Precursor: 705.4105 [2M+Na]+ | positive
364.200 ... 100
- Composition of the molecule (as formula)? C20H27N3O2
- Exercise: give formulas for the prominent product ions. 364.200 C20H27N3NaO2+
- Which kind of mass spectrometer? Bruker timsTOF Pro 2
- Collision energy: 40 eV
- Collision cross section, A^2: 283.5
